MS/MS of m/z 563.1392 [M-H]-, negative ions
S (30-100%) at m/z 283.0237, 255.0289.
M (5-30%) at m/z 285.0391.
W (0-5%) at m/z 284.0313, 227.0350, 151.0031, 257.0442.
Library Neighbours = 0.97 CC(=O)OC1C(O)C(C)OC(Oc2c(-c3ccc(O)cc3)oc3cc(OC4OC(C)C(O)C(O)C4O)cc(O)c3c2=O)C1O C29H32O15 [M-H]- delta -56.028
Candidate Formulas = C27H28F3N2O4PS (+0.9 ppm), C26H28O14 (-2.5 ppm), C28H31ClFO7P (-2.7 ppm); 386 CHNOPSFCl formulas within 5 ppm
Formula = C26H28O14
Precursor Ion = C26H27O14-
Np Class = Shikimates and Phenylpropanoids; Flavonoids
Smiles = c1cc(-c2oc3cc(OC4OC(C)C(O)C(O)C4O)cc(O)c3c(=O)c2OC2OCC(O)C(O)C2O)ccc1O
Name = Kaenpferol 3-xyloside 7-rhamnoside
Reported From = Vicia faba, Lotus tenuis, Lotus hirsutus, Lotus edulis
Instrument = Orbitrap ID-X
Collision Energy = 60% (normalized)
